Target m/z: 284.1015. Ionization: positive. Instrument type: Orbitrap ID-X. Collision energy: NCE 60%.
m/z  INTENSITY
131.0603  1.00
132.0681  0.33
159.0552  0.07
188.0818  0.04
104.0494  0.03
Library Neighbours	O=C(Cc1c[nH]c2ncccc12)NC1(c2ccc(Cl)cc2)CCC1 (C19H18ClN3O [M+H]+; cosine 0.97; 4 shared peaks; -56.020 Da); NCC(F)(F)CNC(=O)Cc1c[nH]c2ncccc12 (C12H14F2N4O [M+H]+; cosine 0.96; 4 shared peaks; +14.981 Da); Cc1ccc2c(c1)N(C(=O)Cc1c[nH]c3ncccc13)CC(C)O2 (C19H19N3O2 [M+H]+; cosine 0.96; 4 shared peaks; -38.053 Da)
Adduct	[M+H]+
Neutral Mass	283.0932
Formula	C13H12F3N3O
Groups	amide, pyridine, trifluoromethyl
Smiles	O=C(Cc1c[nH]c2ncccc12)N1CC(C(F)(F)F)C1
